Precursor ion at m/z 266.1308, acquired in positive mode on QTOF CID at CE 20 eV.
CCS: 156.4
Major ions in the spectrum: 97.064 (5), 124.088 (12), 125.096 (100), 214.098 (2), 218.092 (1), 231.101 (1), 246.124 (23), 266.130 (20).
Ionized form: [M+H]+
Top-ranked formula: C13H16FN3O2
Does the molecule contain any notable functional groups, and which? methoxy; benzene ring; aryl fluoride
Identify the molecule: 4-ethyl-3-[(2-fluoro-6-methoxyphenoxy)methyl]-5-methyl-4H-1,2,4-triazole
Write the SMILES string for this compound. CCn1c(C)nnc1COc1c(F)cccc1OC
